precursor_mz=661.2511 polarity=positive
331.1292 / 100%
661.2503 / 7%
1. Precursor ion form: [2M+H]+
2. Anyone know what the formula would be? C17H18N2O5
3. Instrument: Bruker timsTOF Pro 2
4. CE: 20 eV
5. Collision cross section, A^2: 243.5
